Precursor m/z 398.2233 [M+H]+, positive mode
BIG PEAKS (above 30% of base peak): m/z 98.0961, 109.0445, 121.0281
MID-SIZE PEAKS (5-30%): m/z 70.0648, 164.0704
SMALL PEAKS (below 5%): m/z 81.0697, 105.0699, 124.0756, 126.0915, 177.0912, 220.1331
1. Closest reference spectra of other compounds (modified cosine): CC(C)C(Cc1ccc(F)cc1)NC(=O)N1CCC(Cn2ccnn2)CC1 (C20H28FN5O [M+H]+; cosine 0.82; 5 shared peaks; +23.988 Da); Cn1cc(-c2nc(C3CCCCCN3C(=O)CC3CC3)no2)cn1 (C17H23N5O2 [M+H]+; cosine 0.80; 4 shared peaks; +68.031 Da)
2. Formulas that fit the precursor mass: C20H32ClF4N (+0.2 ppm), C23H28FN3O2 (-1.3 ppm), C18H31F4N3S (-3.7 ppm); 28 CHNOPSFCl formulas within 5 ppm
3. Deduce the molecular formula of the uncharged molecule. C23H28FN3O2
4. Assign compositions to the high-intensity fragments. 164.0704 C9H10NO2+, 124.0756 C7H10NO+, 109.0445 C7H6F+, 98.0961 C6H12N+, 70.0648 C4H8N+
5. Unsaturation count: 11
6. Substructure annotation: amide, urea, benzene ring, piperidine, aryl fluoride
7. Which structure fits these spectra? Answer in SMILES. CC1(C(=O)NCc2ccc(F)cc2)CCCN(C(=O)NCCc2ccccc2)C1
8. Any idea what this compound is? N3-[(4-FLUOROPHENYL)METHYL]-3-METHYL-N1-(2-PHENYLETHYL)PIPERIDINE-1,3-DICARBOXAMIDE
9. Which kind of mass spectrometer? Orbitrap ID-X
10. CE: 60% (normalized)
